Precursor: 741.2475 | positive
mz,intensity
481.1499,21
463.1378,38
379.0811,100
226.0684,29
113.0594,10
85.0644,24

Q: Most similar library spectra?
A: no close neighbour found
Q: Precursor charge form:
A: [M+NH4]+
Q: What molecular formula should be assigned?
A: C34H36F3NO13
Q: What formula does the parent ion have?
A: C34H40F3N2O13+
Q: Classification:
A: Phenylpropanoids and polyketides > Anthracyclines
Q: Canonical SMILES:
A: CCCCC(=O)OCC(=O)C1(O)Cc2c(O)c3c(c(O)c2C(OC2CC(NC(=O)C(F)(F)F)C(O)C(C)O2)C1)C(=O)c1c(OC)cccc1C3=O
Q: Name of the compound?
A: Valrubicin
Q: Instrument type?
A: Orbitrap ID-X
Q: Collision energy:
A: 15% (normalized)
